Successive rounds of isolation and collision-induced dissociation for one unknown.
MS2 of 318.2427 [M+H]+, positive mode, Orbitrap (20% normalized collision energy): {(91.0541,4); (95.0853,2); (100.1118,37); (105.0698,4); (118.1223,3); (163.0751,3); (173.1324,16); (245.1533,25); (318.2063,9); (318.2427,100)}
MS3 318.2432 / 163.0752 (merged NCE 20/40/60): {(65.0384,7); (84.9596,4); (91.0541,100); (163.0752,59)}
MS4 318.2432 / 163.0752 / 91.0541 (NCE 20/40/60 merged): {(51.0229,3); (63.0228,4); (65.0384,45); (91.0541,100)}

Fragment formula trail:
C20H32NO2+, minus C10H21N gives C10H11O2+, minus C3H4O2 gives C7H7+
{"formula": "C20H31NO2", "smiles": "C(C)N(CC)CCOC(=O)C(c1ccccc1)C1CCCCC1", "name": "drofenine"}
